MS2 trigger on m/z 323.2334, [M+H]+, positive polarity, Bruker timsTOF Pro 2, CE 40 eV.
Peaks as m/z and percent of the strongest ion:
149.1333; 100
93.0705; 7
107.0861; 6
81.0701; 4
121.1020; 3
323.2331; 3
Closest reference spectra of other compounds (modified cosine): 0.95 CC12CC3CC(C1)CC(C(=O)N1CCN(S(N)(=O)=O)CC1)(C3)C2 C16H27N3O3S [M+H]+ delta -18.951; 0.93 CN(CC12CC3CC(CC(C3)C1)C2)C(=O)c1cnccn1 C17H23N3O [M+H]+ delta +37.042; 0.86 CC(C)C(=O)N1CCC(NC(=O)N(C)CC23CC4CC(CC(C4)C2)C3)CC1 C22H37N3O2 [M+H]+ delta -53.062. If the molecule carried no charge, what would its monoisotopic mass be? 322.2256. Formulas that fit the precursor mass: C11H30N8OS (-0.6 ppm), C18H30N2O3 (+1.5 ppm), C16H35O4P (-3.6 ppm), C13H31ClN6O (+4.1 ppm), C17H35ClO3 (-4.2 ppm); 16 CHNOPSFCl formulas within 10 ppm. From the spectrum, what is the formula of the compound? C18H30N2O3. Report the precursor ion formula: C18H31N2O3+. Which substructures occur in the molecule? urea. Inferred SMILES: CN(CC12CC3CC(CC(C3)C1)C2)C(=O)NCC1COCCO1. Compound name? 3-[(adamantan-1-yl)methyl]-1-[(1,4-dioxan-2-yl)methyl]-3-methylurea.
